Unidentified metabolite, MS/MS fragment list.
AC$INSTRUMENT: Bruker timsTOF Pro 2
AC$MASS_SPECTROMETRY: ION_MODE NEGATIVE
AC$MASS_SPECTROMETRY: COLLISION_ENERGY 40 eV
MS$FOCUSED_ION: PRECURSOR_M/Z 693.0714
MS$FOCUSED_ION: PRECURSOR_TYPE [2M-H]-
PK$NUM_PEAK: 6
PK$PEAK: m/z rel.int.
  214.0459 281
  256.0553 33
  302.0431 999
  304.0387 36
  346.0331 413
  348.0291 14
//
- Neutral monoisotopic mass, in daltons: 347.0398
- Which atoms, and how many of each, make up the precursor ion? C30H25N6O6S4-
- Top-ranked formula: C15H13N3O3S2
- Functional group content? carboxylic acid; amide; thioether; benzene ring; imidazole; thiazole
- What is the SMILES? O=C(O)CSCC(=O)Nc1ccc(-c2cn3ccsc3n2)cc1
